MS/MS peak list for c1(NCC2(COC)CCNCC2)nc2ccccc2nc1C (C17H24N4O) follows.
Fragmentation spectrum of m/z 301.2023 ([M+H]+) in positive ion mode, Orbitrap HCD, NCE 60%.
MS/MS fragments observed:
142.122 100
143.060 81
172.087 68
110.096 40
82.065 27
145.076 22
42.034 21
81.070 19
